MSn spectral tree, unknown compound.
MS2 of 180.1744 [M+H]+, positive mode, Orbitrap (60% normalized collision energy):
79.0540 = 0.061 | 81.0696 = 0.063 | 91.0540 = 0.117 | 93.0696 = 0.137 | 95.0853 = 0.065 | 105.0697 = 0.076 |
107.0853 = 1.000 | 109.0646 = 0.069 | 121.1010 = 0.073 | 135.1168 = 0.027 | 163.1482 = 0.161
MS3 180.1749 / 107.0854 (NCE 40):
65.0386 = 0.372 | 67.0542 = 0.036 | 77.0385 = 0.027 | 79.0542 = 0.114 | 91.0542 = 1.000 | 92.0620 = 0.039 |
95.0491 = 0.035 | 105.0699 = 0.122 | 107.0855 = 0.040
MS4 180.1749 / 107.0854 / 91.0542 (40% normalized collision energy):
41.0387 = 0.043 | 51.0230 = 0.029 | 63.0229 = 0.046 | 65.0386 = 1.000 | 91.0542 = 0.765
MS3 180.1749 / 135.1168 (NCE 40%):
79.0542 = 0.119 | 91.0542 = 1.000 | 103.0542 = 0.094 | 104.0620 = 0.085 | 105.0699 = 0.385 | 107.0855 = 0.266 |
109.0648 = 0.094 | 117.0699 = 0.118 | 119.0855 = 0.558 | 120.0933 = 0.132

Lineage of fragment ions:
C12H22N+, minus C4H11N gives C8H11+, minus CH4 gives C7H7+
C12H22N+, minus C2H7N gives C10H15+
What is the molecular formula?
C12H21N
Can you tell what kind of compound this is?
Amines
Propose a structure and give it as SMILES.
CC12CC3CC(C)(C1)CC(N)(C3)C2
Compound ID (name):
Memantine
